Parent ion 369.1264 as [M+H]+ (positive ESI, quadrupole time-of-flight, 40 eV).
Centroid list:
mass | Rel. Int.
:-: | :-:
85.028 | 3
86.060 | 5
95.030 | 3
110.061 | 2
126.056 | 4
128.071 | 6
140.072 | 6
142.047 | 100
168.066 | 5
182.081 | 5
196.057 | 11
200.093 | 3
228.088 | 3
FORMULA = C17H18F2N2O5
SMILES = C(=O)(C1CC(=O)N(c2ccc(F)cc2F)C1)N1CCOC(CC(=O)O)C1
